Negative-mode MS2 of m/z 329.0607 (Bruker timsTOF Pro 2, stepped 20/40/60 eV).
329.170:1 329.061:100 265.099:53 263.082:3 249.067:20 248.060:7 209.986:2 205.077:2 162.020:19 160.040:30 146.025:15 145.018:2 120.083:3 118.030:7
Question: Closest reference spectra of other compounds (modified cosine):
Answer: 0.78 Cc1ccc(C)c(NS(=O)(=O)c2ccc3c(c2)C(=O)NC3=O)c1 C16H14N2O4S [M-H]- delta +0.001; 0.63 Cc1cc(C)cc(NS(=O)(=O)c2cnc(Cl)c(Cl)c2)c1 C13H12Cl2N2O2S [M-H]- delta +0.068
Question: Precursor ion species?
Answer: [M-H]-
Question: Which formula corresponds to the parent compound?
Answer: C16H14N2O4S
Question: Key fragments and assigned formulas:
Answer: 146.025 C8H4NO2-; 118.030 C7H4NO-
Question: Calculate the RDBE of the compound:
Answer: 11
Question: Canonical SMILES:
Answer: CCc1ccccc1NS(=O)(=O)c1ccc2c(c1)C(=O)NC2=O
Question: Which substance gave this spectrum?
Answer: N-(2-ethylphenyl)-1,3-dioxo-2,3-dihydro-1H-isoindole-5-sulfonamide
